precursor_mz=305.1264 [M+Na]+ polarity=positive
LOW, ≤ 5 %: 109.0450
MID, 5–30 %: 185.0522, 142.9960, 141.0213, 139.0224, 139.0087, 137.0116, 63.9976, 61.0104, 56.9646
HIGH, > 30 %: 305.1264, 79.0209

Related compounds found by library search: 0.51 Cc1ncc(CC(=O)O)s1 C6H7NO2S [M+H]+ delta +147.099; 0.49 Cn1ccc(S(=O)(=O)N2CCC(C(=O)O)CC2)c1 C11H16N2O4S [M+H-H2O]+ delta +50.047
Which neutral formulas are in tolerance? C17H18N2O2 (+1.2 ppm), C7H16F2N8O2 (+2.7 ppm), C12H19ClN6 (+4.3 ppm); 12 CHNOPSFCl formulas within 5 ppm
Proposed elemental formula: C17H18N2O2
Identify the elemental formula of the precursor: C17H18N2NaO2+
Assigned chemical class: Diphenylmethanes
Suggested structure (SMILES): N(C(C)=O)c1ccc(Cc2ccc(NC(C)=O)cc2)cc1
Common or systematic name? 4',4''-Methylenebis(acetanilide)
Instrument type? Orbitrap ID-X
Energy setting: merged NCE 20/30/60
